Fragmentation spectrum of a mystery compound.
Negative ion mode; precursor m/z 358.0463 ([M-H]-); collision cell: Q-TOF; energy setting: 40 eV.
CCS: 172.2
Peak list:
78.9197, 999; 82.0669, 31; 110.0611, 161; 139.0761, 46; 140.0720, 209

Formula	C15H19BrFNO3
Smiles	c1(Br)cc(F)ccc1C(=O)NC(CCO)C1CCOCC1
